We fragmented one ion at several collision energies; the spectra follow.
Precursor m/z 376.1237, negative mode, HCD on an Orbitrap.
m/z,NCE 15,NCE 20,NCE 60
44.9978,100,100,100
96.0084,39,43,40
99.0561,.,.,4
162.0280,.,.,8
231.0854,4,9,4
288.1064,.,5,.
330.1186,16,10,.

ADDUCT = [M+HCOO]-
FRAGMENTS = 330.1186 C13H15F3N5O2-
FORMULA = C13H16F3N5O2
SMILES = CC(=O)NCC(=O)N1CCN(c2cc(C(F)(F)F)ncn2)CC1
